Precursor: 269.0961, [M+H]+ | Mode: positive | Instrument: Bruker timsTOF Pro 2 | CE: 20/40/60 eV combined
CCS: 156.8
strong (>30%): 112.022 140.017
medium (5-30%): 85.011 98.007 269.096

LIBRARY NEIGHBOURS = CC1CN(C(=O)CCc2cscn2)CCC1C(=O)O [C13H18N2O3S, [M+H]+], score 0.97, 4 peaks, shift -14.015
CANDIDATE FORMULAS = C12H13F5O (+0.6 ppm), C12H16N2O3S (+2.5 ppm), C7H11F3N6O2 (-2.7 ppm), C8H16N2O8 (-6.9 ppm), C14H17ClO3 (+8.2 ppm); 28 CHNOPSFCl formulas within 10 ppm
FORMULA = C12H16N2O3S
FRAGMENTS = 140.017 C6H6NOS+; 112.022 C5H6NS+; 98.007 C4H4NS+
SMILES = O=C(O)C1CCCN(C(=O)CCc2cscn2)C1
